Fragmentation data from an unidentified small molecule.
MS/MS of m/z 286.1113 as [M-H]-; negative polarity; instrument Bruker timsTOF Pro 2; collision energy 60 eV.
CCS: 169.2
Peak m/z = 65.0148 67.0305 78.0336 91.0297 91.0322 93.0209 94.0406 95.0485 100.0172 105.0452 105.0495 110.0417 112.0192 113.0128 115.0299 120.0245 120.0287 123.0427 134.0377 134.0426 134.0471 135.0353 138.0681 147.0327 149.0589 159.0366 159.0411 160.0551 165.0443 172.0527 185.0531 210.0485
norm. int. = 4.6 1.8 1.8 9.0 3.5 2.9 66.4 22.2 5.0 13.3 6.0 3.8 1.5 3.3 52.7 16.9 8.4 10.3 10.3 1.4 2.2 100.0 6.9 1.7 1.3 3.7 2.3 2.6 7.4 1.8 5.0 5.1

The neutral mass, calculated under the [M-H]- assumption, is 286.1113 + 1.0073 = 287.1186 Da.
Taking C14H14FN5O from the 28 candidates at 10 ppm (+1.2 ppm error, RDBE 10).
Taking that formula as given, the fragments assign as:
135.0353 C7H4FN2-, loss of C7H9N3O
134.0377 C6H4N3O-, loss of C8H9FN2
123.0427 C5H5N3O-, loss of C9H8FN2
120.0245 C7H3FN-, loss of C7H10N4O
115.0299 C7H3N2-, loss of C7H10FN3O
105.0452 C6H5N2-, loss of C8H8FN3O
94.0406 C4H4N3-, loss of C10H9FN2O
Bond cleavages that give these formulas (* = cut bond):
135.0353 *N(*)c1cccc(F)c1C#N
123.0427 *C(OC)C(*)c1c[nH]nn1
120.0245 *c1cccc(F)c1C#N
94.0406 *CC(*)c1c[nH]nn1
Structure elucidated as C1(OC)CN(c2cccc(F)c2C#N)CC1c1c[nH]nn1; its formula is C14H14FN5O.
The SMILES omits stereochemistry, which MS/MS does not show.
